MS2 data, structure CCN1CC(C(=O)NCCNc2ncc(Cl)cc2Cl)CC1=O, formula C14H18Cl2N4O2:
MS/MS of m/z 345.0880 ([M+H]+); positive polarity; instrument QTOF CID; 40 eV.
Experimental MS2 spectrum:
over 30%: 126.0556 [C6H8NO2+] 188.9988 [C7H7Cl2N2+] | 5 to 30%: 84.0447 [C4H6NO+] 98.0605 [C5H8NO+] 112.0759 [C6H10NO+] | up to 5%: 162.9823 [C5H5Cl2N2+]
Ion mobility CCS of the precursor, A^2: 180.8
